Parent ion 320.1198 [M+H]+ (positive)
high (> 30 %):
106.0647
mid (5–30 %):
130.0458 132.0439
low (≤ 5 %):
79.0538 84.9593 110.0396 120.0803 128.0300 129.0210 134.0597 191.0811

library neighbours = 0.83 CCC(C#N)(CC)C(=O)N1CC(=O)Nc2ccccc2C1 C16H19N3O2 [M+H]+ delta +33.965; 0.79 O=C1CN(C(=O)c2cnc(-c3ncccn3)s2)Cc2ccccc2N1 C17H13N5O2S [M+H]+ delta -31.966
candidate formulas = C13H19ClF5N (-0.3 ppm), C16H15F2N3O2 (-2.2 ppm), C10H23ClFN3O3S (-2.3 ppm), C9H20F3N5S2 (+4.1 ppm); 27 CHNOPSFCl formulas within 5 ppm
formula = C16H15F2N3O2
fragments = 134.0597 C8H8NO+, 132.0439 C8H6NO+, 130.0458 C6H6F2N+, 110.0396 C6H5FN+, 106.0647 C7H8N+, 79.0538 C6H7+
rdbe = 10
smiles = CNC(=O)Cc1ccc(NC(=O)Nc2c(F)cccc2F)cc1
instrument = Orbitrap ID-X
collision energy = NCE 60%
